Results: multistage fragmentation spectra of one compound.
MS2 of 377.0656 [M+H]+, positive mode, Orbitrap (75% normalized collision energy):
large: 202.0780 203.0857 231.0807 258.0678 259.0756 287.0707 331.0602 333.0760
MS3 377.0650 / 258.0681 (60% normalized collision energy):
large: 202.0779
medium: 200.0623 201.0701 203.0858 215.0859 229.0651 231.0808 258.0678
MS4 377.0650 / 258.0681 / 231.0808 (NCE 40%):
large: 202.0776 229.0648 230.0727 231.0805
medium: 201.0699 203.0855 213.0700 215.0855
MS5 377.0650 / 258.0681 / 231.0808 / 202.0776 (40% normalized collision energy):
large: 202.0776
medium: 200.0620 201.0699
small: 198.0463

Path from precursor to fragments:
C21H13O7+, minus C3H3O5 gives C18H10O2+
Question: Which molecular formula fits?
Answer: C21H12O7
Question: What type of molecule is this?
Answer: 1-benzopyrans
Question: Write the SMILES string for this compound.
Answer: O=C(O)c1ccc2c(c1)C1(OC2=O)c2ccc(O)cc2Oc2cc(O)ccc21
Question: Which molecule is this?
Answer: 6-Carboxyfluorescein
